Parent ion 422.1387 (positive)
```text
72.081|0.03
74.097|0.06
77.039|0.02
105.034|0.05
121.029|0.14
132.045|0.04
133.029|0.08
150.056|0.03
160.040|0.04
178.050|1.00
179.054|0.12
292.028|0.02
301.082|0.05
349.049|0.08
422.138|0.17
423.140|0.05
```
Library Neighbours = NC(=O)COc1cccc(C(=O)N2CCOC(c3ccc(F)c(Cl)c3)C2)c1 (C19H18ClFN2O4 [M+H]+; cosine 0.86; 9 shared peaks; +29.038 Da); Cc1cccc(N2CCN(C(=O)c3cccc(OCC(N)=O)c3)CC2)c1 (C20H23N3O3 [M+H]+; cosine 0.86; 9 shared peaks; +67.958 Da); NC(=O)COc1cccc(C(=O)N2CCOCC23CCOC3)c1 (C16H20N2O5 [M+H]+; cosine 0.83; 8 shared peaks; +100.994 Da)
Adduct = [M+H]+
Formula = C19H23N3O6S
Smiles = CCN(CC)S(=O)(=O)c1ccc(O)c(NC(=O)c2cccc(OCC(N)=O)c2)c1
Instrument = Bruker timsTOF Pro 2
Collision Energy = 20/40/60 eV combined
Ccs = 189.6
